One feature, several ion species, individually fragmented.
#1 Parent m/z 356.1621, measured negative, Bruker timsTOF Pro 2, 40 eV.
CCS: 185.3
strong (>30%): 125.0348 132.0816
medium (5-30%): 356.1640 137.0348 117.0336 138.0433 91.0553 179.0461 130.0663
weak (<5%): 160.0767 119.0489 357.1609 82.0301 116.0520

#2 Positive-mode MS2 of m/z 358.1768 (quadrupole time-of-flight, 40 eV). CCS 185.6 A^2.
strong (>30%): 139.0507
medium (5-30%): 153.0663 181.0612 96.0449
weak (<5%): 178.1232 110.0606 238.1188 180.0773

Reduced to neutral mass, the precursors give 357.1694 from 356.1621 as [M-H]-, 357.1695 from 358.1768 as [M+H]+.
- Composition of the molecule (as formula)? C19H23N3O4
- Main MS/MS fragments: from the [M+H]+ precursor, 181.0612 C8H9N2O3+, 178.1232 C11H16NO+, 153.0663 C7H9N2O2+, 139.0507 C6H7N2O2+, 96.0449 C5H6NO+
- Annotated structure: Cc1[nH]c(=O)[nH]c(=O)c1CCC(=O)N1CC(C)OCC1c1ccccc1
